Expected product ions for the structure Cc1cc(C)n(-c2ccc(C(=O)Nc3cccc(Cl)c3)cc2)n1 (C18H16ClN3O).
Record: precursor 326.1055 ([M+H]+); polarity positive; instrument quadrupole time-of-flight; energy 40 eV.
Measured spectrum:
m/z = 199.087 173.108 126.011 326.106 172.100 130.066 117.058 171.092
RelativeIntensity = 100.0 81.1 55.6 54.1 46.9 37.6 35.6 30.8
assignment = [C12H11N2O+] [C11H13N2+] [C6H5ClN+] [C18H17ClN3O+] [C11H12N2+] - - [C11H11N2+]
Collision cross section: 186.3
